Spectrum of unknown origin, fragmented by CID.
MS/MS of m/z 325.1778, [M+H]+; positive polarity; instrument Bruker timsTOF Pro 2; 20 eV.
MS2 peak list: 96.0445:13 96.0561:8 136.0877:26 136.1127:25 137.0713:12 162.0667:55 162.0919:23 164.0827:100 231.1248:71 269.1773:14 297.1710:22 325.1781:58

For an [M+H]+ ion, the uncharged species has mass 325.1778 - 1.0073 = 324.1705 Da.
The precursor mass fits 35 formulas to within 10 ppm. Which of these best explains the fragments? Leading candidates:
C14H21FN6O2 -1.5 ppm, 94%
C17H20N6O +2.0 ppm, 100%
C15H25N4O2P -3.1 ppm, 94%
C14H24N6OS -8.4 ppm, 90%
Result: C17H20N6O explains the most MS/MS signal at +2.0 ppm, RDBE 11.
Explaining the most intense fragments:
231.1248 C12H15N4O+, loss of C5H6N2
162.0919 C10H12NO+, loss of C7H9N5
162.0667 C8H8N3O+, loss of C9H13N3
136.1127 C9H14N+, loss of C8H7N5O
96.0445 C5H6NO+, loss of C12H15N5
For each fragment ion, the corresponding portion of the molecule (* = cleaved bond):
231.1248 *c1c(C(=O)N2CC3C4C=CC(C4)C3C2)nnn1*
162.0919 *C(=O)N1CC2C3C=CC(C3)C2C1
136.1127 *N1CC2C3C=CC(C3)C2C1
Everything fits Cc1c(C(=O)N2CC3C4C=CC(C4)C3C2)nnn1-c1cnn(C)c1, a C17H20N6O molecule.
